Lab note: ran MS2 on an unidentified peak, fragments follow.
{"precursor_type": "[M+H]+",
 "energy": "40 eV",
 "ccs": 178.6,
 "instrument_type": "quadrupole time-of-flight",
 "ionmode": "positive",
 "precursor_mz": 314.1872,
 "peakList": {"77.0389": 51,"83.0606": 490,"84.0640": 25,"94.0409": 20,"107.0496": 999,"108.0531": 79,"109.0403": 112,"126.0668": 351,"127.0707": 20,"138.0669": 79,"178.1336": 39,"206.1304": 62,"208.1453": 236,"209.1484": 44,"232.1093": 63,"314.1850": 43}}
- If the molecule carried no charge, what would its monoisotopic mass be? 313.1790
- Which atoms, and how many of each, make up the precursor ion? C18H24N3O2+
- What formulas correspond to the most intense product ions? 126.0668 C5H8N3O+; 107.0496 C7H7O+; 83.0606 C4H7N2+
- formula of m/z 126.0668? C5H8N3O+
- Mass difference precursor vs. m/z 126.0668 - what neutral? C13H16O
- Diagnostic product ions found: 107.0496 = hydroxybenzyl, 77.0389 = phenyl
- Top-ranked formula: C18H23N3O2
- How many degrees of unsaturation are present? 9
- Which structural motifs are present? amide; phenol; benzene ring; pyrazole
- Any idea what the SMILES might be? Cn1nccc1C(=O)N(Cc1ccc(O)cc1)C1CCCCC1
